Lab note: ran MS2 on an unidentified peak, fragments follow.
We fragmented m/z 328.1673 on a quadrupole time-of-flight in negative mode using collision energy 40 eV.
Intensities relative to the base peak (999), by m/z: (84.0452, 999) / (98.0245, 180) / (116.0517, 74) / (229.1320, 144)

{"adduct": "[M-H]-", "formula": "C18H23N3O3", "smiles": "c12ccccc1N(C(=O)CC(=O)NC)CC2CCN1CCCC1=O"}
